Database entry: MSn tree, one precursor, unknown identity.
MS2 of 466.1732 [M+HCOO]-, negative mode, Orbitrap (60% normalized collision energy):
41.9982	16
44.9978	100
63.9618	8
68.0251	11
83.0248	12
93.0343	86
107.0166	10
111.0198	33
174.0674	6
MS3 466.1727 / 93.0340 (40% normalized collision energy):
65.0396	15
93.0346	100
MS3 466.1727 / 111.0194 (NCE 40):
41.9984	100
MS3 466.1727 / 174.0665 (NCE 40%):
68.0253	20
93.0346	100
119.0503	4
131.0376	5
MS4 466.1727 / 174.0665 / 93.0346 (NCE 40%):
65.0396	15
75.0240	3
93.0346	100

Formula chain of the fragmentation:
C23H24N5O6-, minus C17H19N5O5 gives C6H5O-
C23H24N5O6-, minus C19H21N3O4 gives C4H3N2O2-
C23H24N5O6-, minus C14H16N2O5 gives C9H8N3O-, minus C3H3N3 gives C6H5O-
Q: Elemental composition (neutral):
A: C22H23N5O4
Q: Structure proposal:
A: O=C(NCC(=O)N1CC(n2cc(COc3ccccc3)nn2)C1)OCc1ccccc1
